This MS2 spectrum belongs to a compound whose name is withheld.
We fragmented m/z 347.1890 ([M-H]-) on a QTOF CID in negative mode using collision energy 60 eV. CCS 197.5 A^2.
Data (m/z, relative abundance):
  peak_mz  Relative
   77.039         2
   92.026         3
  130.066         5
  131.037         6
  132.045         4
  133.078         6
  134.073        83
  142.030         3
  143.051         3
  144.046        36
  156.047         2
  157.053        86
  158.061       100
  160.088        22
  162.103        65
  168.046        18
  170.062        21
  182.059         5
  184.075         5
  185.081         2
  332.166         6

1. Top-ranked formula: C21H24N4O
2. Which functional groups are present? methoxy, benzene ring, indole, piperidine, pyrimidine
3. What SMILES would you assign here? COc1ccc2[nH]cc(C3CCN(c4ccnc(C5CC5)n4)CC3)c2c1
